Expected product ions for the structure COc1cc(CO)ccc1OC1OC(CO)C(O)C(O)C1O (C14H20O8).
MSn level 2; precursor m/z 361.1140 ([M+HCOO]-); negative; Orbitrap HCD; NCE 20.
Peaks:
44.9978(999) 153.0556(149)
